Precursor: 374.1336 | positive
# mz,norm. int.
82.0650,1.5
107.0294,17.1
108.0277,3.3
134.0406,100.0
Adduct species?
[M+H]+
Q: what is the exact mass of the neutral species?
373.1260
What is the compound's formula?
C19H20FN3O2S
Determine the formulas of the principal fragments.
134.0406 C8H5FN+; 107.0294 C7H4F+
Q: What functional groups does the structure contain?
tertiary amine; nitrile; sulfonamide; benzene ring; piperidine; aryl fluoride
Identify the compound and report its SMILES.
N#Cc1ccc(CN2CCC(NS(=O)(=O)c3ccccc3)CC2)c(F)c1
MS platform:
Bruker timsTOF Pro 2
Collision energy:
60 eV
Collision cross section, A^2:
187.0
